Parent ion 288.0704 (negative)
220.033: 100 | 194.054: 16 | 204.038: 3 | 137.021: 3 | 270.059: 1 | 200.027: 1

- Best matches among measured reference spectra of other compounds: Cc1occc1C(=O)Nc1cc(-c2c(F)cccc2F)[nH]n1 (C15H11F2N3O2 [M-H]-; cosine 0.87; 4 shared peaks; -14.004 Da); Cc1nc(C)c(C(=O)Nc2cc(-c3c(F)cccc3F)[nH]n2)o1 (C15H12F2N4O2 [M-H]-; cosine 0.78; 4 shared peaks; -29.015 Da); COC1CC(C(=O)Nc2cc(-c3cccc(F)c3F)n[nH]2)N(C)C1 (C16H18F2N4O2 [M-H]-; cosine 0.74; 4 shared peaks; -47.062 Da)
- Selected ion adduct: [M-H]-
- Which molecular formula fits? C13H9F2N5O
- Calculate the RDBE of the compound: 11
- Output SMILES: C(=O)(Nc1cc(-c2cccc(F)c2F)n[nH]1)c1cc[nH]n1
- Annotated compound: N-[3-(2,3-difluorophenyl)-1H-pyrazol-5-yl]-1H-pyrazole-3-carboxamide
- Instrument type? Bruker timsTOF Pro 2
- Which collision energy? 40 eV
- CCS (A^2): 160.1
